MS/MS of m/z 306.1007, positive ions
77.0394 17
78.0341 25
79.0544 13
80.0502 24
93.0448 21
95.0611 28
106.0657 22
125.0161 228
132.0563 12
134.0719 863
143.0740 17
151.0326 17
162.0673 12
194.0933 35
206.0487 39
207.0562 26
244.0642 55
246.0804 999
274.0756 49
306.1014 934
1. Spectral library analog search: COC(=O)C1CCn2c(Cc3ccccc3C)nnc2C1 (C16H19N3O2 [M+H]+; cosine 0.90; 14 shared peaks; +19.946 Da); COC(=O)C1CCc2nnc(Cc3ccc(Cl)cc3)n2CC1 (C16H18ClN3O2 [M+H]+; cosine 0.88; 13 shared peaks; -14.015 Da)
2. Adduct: [M+H]+
3. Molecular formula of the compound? C15H16ClN3O2
4. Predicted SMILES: COC(=O)C1CCn2c(Cc3ccc(Cl)cc3)nnc2C1
5. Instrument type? Bruker timsTOF Pro 2
6. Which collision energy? 40 eV
7. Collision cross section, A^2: 169.5
